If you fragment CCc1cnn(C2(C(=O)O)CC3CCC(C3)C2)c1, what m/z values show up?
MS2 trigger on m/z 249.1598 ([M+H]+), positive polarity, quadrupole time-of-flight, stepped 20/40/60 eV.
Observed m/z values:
**abundant, >30%** 97.076 [C5H9N2+],249.160 [C14H21N2O2+],79.054 [C6H7+]
**less abundant, 5-30%** 203.155 [C13H19N2+],107.086 [C8H11+],69.045 [C3H5N2+],77.039 [C6H5+],91.055 [C7H7+],135.081 [C9H11O+]
**low abundance, <5%** 231.150 [C14H19N2O+]
CCS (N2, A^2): 156.9
